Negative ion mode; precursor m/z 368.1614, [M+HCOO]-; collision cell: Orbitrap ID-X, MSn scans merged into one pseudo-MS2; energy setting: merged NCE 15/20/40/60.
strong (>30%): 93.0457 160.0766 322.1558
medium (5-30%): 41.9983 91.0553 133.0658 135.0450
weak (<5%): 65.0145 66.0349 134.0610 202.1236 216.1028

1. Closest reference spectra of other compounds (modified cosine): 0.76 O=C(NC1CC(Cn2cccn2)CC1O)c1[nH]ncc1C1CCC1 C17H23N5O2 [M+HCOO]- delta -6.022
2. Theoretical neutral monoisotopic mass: 323.1634
3. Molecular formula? C19H21N3O2
4. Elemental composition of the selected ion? C20H22N3O4-
5. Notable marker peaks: 41.9983 = cyanate
6. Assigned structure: Cc1ccc(C(=O)N2CCCC(C(=O)Nc3ccncc3)C2)cc1
